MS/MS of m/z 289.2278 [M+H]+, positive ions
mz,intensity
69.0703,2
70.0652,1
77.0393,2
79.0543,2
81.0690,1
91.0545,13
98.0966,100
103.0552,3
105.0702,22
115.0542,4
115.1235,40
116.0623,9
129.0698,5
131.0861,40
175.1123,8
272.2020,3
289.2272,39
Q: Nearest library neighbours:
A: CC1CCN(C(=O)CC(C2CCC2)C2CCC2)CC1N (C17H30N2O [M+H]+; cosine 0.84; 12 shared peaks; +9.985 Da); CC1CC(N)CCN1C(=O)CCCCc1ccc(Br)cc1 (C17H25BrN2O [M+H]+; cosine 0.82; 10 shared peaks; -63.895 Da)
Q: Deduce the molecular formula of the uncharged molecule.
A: C18H28N2O
Q: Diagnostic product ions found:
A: 91.0545 = benzyl/tropylium, 77.0393 = phenyl
Q: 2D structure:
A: Cc1ccc(CCCCC(=O)N2CCC(N)CC2C)cc1
Q: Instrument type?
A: Bruker timsTOF Pro 2
Q: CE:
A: 20/40/60 eV combined
Q: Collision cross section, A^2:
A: 169.9
